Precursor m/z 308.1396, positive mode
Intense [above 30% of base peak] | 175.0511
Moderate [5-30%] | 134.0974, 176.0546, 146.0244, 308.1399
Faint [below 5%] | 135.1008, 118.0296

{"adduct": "[M+H]+", "formula": "C18H17N3O2", "precursor_ion": "C18H18N3O2+", "fragments": "175.0511 C9H7N2O2+; 146.0244 C8H4NO2+; 134.0974 C9H12N+", "smiles": "CC1(C)CN(C(=O)c2nccc3occc23)C1c1cccnc1", "name": "3-(1-{furo[3,2-c]pyridine-4-carbonyl}-3,3-dimethylazetidin-2-yl)pyridine", "instrument": "Bruker timsTOF Pro 2", "collision_energy": "20 eV", "ccs": "177.4"}
